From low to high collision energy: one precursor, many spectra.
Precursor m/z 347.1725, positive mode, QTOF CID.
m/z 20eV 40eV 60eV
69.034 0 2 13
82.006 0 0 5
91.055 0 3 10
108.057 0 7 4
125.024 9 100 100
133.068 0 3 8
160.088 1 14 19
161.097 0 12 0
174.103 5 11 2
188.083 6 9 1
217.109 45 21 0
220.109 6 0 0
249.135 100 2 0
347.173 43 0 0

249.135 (C12H17N4O2+) rules the low-energy spectrum, and 125.024 (C6H5O3+) rules the high-energy one.
Question: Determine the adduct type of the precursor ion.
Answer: [M+H]+
Question: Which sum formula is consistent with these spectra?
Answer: C17H22N4O4
Question: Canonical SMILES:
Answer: COCc1n[nH]c(C2CN(C(=O)c3ccc(OC)o3)CC2C2CC2)n1
